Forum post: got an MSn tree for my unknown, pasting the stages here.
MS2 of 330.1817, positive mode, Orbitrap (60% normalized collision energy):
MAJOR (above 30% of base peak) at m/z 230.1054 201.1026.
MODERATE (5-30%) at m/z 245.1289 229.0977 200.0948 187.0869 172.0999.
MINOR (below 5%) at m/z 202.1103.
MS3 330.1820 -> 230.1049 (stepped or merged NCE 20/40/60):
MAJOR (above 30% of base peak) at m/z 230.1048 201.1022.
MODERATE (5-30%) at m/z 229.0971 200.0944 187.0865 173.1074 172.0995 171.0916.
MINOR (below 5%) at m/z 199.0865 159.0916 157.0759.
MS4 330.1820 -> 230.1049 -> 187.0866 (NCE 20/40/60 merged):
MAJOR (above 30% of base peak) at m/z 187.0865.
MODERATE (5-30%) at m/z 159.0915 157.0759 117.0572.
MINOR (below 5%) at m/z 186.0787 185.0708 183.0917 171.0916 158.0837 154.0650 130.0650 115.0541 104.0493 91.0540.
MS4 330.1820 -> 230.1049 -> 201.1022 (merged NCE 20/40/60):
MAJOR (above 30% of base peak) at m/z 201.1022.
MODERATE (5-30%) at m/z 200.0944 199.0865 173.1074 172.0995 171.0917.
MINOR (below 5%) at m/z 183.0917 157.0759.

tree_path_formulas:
C18H24N3O3+ -(C5H10NO)-> C13H14N2O2+ -(C2H3O)-> C11H11N2O+
C18H24N3O3+ -(C5H10NO)-> C13H14N2O2+ -(CHO)-> C12H13N2O+
adduct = [M+H]+
formula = C18H23N3O3
smiles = COc1cc(OC)c2nc(C)c3c(c2c1)CN(C(=O)NC(C)C)C3
